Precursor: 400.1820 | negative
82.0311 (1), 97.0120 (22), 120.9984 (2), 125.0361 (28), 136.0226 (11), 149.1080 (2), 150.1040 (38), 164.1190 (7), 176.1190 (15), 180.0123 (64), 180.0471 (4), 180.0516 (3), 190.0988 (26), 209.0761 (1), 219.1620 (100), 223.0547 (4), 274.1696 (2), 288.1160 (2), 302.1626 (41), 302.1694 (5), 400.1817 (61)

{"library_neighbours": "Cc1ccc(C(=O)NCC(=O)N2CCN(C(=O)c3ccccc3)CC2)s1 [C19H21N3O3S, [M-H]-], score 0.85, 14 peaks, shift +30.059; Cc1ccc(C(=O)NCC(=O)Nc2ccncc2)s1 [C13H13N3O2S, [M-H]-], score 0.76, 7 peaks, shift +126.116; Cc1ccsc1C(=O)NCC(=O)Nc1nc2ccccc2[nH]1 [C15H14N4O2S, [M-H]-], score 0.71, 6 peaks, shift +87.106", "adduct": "[M-H]-", "candidate_formulas": "C18H34Cl2FNO3 (-1.7 ppm), C20H27N5O2S (+1.8 ppm), C17H26ClF2N7 (-3.4 ppm), C9H24F5N9O3 (-7.4 ppm); 83 CHNOPSFCl formulas within 10 ppm", "formula": "C20H27N5O2S", "fragments": "302.1626 C15H20N5O2-, 219.1620 C12H19N4-, 180.0123 C8H6NO2S-, 150.1040 C8H12N3-, 125.0361 C5H5N2O2-", "smiles": "Cc1cc(N2CCN(C(=O)CNC(=O)c3ccc(C)s3)CC2)nc(C(C)C)n1", "instrument": "Bruker timsTOF Pro 2", "collision_energy": "20/40/60 eV combined", "ccs": "206.9"}
